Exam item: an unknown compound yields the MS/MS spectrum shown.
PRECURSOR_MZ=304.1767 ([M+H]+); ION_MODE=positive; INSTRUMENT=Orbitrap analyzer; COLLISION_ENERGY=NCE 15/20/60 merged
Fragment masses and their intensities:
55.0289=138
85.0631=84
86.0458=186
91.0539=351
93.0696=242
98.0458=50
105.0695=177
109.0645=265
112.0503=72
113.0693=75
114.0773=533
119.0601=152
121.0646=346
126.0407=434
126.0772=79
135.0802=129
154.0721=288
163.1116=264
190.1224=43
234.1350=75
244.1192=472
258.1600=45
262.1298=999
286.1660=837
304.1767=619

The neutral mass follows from [M+H]+ as 304.1767 - 1.0073 = 303.1694 Da.
Candidates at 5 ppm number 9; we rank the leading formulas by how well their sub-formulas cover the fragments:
C15H21N5O2 -0.3 ppm, 100%
C12H22FN5O3 -4.1 ppm, 73%
C10H22ClN9 +2.5 ppm, 72%
C15H29NOS2 +1.2 ppm, 57%
Best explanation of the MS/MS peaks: C15H21N5O2 (-0.3 ppm, RDBE 8).
Reading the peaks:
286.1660 C15H20N5O+, loss of water (H2O)
262.1298 C12H16N5O2+, loss of propene (C3H6)
244.1192 C12H14N5O+, loss of C3H8O
126.0407 C3H4N5O+, loss of C12H18O
121.0646 C8H9O+, loss of C7H13N5O
114.0773 C3H8N5+, loss of C12H14O2
91.0539 C7H7+, loss of C8H15N5O2; benzyl/tropylium
Fragment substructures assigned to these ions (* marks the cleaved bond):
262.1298 *c1ccc(C)cc1OCC(=O)Nc1nnn(CC)n1
121.0646 *COc1cc(C)ccc1*
114.0773 *Nc1nnn(CC)n1
91.0539 *c1ccc(C)cc1*
These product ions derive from CCn1nnc(NC(=O)COc2cc(C)ccc2C(C)C)n1, molecular formula C15H21N5O2.
